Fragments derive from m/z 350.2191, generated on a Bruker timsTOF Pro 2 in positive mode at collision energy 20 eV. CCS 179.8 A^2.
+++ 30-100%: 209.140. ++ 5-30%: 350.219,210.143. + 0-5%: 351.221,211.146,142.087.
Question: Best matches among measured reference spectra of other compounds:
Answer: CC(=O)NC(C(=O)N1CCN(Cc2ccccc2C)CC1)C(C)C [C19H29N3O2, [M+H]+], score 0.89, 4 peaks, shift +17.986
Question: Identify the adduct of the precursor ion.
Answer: [M+H]+
Question: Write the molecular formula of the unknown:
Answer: C17H27N5O3
Question: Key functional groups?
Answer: amide, piperidine, pyrazole
Question: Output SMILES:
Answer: CC(=O)Nc1c[nH]nc1C1CCCN(C(=O)CNC(=O)C(C)(C)C)C1
Question: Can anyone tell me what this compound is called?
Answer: N-{2-[3-(4-acetamido-1H-pyrazol-3-yl)piperidin-1-yl]-2-oxoethyl}-2,2-dimethylpropanamide
